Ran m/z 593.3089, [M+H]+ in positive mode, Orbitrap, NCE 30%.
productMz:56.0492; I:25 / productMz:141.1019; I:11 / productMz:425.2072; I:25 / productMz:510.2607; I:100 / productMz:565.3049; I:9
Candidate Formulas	C32H36N10O2 (-1.1 ppm), C31H45F5O3S (+1.1 ppm), C25H50F2N2O7S2 (-1.9 ppm); 201 CHNOPSFCl formulas within 5 ppm
Formula	C32H36N10O2
Groups	amide; tertiary amine; aniline nitrogen; benzene ring; piperazine; imidazole
Smiles	CN1CCN(c2ccc3nc(-c4ccc5nc(-c6cccc(OCCCC(=O)NCCCN=[N+]=[N-])c6)[nH]c5c4)[nH]c3c2)CC1
Name	Targapremir-210
